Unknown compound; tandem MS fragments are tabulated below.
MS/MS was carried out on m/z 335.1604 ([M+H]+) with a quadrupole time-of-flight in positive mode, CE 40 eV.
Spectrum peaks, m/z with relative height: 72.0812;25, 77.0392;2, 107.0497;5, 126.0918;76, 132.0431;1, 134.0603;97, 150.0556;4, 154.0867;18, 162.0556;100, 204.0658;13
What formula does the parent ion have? C17H23N2O5+
Annotate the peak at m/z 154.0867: C8H12NO2+
What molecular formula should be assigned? C17H22N2O5
Deduced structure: COC(=O)C(C)(C)N(C)C(=O)CCN1C(=O)COc2ccccc21
What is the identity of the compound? methyl 2-methyl-2-[N-methyl-3-(3-oxo-3,4-dihydro-2H-1,4-benzoxazin-4-yl)propanamido]propanoate
